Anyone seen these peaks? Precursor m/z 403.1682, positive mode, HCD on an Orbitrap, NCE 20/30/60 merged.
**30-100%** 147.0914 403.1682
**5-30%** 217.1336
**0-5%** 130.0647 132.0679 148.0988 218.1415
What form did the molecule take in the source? [M+H]+. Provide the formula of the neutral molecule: C21H26N2O4S. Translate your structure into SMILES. COc1ccc(S(=O)(=O)Nc2ccc3c(c2)CCCN3C(=O)C(C)C)cc1C.
